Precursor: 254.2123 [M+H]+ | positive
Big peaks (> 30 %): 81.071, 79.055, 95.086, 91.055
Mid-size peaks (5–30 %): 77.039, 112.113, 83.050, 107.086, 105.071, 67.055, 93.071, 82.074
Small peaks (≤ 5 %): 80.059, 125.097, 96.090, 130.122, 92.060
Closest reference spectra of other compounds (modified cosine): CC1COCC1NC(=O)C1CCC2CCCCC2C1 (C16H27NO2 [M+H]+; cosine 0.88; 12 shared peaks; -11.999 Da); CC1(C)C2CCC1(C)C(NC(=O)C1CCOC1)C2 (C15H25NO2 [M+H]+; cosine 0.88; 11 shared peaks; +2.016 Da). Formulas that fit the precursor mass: C15H27NO2 (+3.3 ppm), C8H24FN7O (+9.4 ppm). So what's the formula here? C15H27NO2. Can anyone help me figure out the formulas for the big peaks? 95.086 C7H11+; 81.071 C6H9+; 79.055 C6H7+. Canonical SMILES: OC1CCCCCC1NC1CCC12CCOCC2. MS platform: Bruker timsTOF Pro 2. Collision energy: 40 eV. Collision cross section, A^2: 161.1.
